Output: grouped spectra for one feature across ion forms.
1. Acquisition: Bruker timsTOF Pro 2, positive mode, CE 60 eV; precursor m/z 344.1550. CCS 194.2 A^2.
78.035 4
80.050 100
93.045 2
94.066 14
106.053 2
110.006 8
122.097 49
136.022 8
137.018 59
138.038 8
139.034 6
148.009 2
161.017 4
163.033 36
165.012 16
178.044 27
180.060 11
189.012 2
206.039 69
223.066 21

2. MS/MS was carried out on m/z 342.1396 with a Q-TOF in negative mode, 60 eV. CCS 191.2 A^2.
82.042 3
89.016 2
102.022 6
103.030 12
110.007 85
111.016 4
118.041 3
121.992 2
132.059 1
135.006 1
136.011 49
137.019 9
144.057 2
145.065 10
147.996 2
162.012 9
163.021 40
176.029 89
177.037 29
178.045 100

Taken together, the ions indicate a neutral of 343.1477 from 344.1550 as [M+H]+; 343.1469 from 342.1396 as [M-H]-.
1. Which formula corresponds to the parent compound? C17H21N5OS
2. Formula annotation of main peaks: from the [M+H]+ precursor, 206.039 C9H8N3OS+; 178.044 C8H8N3S+; 163.033 C8H7N2S+; 122.097 C8H12N+; 80.050 C5H6N+
3. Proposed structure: C(NC(=O)c1sc2nc(C)nc(N)c2c1C)c1ccn(CCC)c1
